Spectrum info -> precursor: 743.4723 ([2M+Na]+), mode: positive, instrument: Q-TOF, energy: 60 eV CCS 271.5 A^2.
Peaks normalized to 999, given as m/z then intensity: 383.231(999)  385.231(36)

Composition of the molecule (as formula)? C21H32N2O3.
